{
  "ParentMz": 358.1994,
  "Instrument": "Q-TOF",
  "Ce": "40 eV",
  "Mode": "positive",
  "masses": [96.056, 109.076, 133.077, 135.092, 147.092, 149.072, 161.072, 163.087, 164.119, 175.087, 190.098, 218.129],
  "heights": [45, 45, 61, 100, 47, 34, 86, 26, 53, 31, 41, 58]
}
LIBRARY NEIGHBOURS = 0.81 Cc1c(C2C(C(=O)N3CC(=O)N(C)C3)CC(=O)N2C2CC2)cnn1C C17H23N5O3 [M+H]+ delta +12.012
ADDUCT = [M+H]+
NEUTRAL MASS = 357.1913
CANDIDATE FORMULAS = C15H32ClNO6 (+0.9 ppm), C17H23N7O2 (+2.2 ppm), C16H28ClN5O2 (-2.9 ppm); 43 CHNOPSFCl formulas within 10 ppm
FORMULA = C17H23N7O2
RDBE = 10
SMILES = Cc1c(C2C(C(=O)NCc3cnnn3C)CC(=O)N2C2CC2)cnn1C
